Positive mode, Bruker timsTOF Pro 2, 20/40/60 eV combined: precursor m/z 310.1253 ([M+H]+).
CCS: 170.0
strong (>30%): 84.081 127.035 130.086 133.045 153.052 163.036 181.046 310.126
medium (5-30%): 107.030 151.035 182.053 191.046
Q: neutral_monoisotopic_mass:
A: 309.1176
Q: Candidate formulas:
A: C16H17F2NO3 (+1.2 ppm), C14H16F5NO (+9.1 ppm), C13H21F2NO3S (-9.7 ppm); 33 CHNOPSFCl formulas within 10 ppm
Q: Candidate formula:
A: C16H17F2NO3
Q: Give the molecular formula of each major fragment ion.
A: 181.046 C10H7F2O+; 163.036 C10H5F2+; 153.052 C9H7F2+
Q: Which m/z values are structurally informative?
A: 84.081 = tetrahydropyridinium (piperidine type)
Q: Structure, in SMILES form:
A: O=C(O)C1CCN(C(=O)C2CC2c2ccc(F)cc2F)CC1
Q: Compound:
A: 1-[2-(2,4-difluorophenyl)cyclopropanecarbonyl]piperidine-4-carboxylic acid
